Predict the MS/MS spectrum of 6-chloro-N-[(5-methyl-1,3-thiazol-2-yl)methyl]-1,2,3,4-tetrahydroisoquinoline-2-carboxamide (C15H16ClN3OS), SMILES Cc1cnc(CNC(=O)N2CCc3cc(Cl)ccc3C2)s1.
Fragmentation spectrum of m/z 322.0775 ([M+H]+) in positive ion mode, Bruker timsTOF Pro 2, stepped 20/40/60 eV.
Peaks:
[194.0369, 47] C10H9ClNO+
[176.0268, 91] C10H7ClN+
[168.0580, 397] C9H11ClN+
[159.0681, 57]
[155.0280, 634] C6H7N2OS+
[151.0308, 45] C9H8Cl+
[141.0574, 51] C10H7N+
[140.0496, 36] C10H6N+
[116.0620, 65] C9H8+
[115.0545, 52] C9H7+
[112.0219, 999] C5H6NS+
[85.0109, 62]
CCS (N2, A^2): 177.7
